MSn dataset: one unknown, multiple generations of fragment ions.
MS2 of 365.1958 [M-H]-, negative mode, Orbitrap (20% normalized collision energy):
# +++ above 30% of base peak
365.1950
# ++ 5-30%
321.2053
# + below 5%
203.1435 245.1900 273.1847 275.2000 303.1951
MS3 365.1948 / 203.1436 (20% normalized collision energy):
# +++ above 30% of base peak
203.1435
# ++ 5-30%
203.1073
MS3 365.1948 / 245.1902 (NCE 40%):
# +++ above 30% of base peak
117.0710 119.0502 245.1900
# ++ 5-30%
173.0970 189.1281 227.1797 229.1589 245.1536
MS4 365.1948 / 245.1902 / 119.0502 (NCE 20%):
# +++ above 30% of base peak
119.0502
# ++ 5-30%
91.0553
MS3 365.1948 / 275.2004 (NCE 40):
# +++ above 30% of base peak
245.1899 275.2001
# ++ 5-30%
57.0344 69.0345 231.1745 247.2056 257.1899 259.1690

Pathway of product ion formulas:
C20H29O6-, minus C6H10O5 gives C14H19O-
C20H29O6-, minus C3H4O5 gives C17H25O-, minus C9H18 gives C8H7O-
C20H29O6-, minus C2H2O4 gives C18H27O2-
- Which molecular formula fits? C20H30O6
- What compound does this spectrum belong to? challenge-230
- Inferred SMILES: CC1CCC2(C)C(CC(O)C(O)C23CO3)C1(C)CCC1=CC(O)OC1=O
